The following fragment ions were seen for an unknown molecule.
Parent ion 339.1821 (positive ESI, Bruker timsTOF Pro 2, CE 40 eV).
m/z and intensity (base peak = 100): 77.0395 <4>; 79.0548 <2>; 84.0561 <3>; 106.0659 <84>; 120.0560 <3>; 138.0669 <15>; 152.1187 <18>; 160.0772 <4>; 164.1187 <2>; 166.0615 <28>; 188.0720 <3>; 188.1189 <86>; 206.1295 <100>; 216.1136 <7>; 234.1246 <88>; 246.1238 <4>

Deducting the [M+H]+ adduct from the precursor gives 339.1821 - 1.0073 = 338.1748 Da.
Taking C19H22N4O2 from the 38 candidates at 10 ppm (+1.6 ppm error, RDBE 11).
Consistent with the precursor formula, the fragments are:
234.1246 C12H16N3O2+, loss of C7H7N
206.1295 C11H16N3O+, loss of C8H7NO
188.1189 C11H14N3+, loss of C8H9NO2
166.0615 C7H8N3O2+, loss of C12H15N
152.1187 C8H14N3+, loss of C11H9NO2
138.0669 C6H8N3O+, loss of C13H15NO
106.0659 C7H8N+, loss of C12H15N3O2
Answer: C19H22N4O2, O=C(Nc1cc(C2CCCC2)[nH]n1)C1CC(=O)N(c2ccccc2)C1
